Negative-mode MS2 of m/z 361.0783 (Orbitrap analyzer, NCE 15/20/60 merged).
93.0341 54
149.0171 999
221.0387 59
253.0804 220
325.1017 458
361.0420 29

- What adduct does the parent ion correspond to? [M+Cl]-
- From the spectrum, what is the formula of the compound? C18H18N2O2S
- Main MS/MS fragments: 325.1017 C18H17N2O2S-; 253.0804 C15H13N2S-; 221.0387 C10H9N2O2S-
- What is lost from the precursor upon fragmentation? ClH (hydrogen chloride) to 325.1017
- Substructure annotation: carboxylic acid, thioether, benzene ring, imidazole
- Putative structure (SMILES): O=C(O)CCn1c(SCCc2ccccc2)nc2ccccc21
